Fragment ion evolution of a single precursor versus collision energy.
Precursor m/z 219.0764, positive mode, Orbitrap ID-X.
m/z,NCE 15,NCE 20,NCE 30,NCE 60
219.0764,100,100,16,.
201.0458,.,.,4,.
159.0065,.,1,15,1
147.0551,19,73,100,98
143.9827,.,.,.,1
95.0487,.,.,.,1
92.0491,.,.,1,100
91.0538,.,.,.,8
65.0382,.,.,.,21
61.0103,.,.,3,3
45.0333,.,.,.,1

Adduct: [M+H]+
Fragments: 147.0551 C8H7N2O+
Formula: C11H10N2O3
Smiles: O=C(O)CCn1ncc(=O)c2ccccc21
